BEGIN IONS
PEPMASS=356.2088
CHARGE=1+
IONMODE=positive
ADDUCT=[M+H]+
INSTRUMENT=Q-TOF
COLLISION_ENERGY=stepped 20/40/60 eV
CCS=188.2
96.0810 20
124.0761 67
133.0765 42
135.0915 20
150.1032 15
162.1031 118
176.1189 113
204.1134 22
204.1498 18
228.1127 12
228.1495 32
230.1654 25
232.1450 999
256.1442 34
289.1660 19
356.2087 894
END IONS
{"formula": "C19H25N5O2", "smiles": "Cc1cc(N2CCCC(O)(Cc3nc(C4CC4)no3)C2)nc(C2CC2)n1", "name": "3-[(3-cyclopropyl-1,2,4-oxadiazol-5-yl)methyl]-1-(2-cyclopropyl-6-methylpyrimidin-4-yl)piperidin-3-ol"}
